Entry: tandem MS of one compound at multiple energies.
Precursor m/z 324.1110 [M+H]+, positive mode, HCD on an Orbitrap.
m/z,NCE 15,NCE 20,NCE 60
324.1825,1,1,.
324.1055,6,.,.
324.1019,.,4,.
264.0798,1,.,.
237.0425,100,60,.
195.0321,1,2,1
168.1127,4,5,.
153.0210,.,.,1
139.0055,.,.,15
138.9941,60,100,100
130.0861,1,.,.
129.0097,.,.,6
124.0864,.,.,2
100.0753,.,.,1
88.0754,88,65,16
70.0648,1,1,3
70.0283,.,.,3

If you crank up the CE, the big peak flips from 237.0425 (C11H10ClN2O2+) to 138.9941 (C7H4ClO+).
Empirical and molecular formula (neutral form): C15H18ClN3O3. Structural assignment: CC(CC(=O)N1CCOCC1)=NNC(=O)c1ccc(Cl)cc1.
